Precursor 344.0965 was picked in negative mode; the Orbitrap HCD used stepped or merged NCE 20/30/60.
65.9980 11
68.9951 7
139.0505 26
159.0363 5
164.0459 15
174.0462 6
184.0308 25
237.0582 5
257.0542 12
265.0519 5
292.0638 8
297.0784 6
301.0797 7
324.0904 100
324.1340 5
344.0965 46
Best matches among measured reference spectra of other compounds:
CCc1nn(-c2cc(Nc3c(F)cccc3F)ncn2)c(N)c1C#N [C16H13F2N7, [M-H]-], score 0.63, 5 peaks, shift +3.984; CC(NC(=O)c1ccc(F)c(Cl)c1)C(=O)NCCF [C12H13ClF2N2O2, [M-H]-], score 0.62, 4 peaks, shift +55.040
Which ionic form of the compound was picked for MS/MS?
[M-H]-
Formulas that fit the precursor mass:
C16H13F2N5O2 (+0.1 ppm), C12H18F3NO7 (+0.7 ppm), C13H14F3N5O3 (-3.2 ppm), C20H21Cl2N (-3.8 ppm), C14H18F2N3O3P (-4.7 ppm); 37 CHNOPSFCl formulas within 5 ppm
Candidate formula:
C16H13F2N5O2
Assign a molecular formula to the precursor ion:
C16H12F2N5O2-
What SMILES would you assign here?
COC(=O)c1cnn(-c2cc(Nc3c(F)cccc3F)ncn2)c1C
